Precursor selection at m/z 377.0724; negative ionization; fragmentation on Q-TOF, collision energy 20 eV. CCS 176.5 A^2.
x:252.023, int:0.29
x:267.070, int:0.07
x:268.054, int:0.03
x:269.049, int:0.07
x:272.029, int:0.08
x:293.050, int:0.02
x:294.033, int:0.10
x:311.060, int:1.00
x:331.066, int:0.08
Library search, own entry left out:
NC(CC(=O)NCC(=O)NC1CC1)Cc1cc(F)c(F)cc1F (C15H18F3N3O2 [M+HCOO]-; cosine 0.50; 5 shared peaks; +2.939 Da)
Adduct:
[M+HCOO]-
MONOISOTOPIC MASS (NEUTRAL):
332.0739
Molecular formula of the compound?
C14H15ClF2N2O3
What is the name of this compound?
2-[1-(3-chloro-2,4-difluorobenzoyl)-3-hydroxypiperidin-3-yl]acetamide
Assigned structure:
NC(=O)CC1(O)CCCN(C(=O)c2ccc(F)c(Cl)c2F)C1
